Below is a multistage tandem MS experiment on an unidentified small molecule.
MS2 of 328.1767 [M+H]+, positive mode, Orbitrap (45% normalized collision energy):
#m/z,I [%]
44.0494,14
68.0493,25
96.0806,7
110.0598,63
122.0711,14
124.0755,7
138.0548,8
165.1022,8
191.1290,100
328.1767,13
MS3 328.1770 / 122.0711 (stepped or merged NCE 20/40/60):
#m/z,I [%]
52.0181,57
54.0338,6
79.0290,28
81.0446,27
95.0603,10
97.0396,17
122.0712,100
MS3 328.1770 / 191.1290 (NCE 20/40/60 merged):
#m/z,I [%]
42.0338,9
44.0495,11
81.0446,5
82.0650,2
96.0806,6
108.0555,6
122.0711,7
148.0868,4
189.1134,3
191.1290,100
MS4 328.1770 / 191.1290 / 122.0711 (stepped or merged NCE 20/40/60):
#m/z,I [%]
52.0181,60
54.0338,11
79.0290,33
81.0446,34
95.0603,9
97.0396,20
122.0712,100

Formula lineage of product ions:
C17H22N5O2+, minus C11H14N2O2 gives C6H8N3+
C17H22N5O2+, minus C7H7NO2 gives C10H15N4+, minus C4H7N gives C6H8N3+
formula: C17H21N5O2
smiles: C1C2CN(C(=O)Cc3c(C)noc3C)CC2CN1c1cnccn1
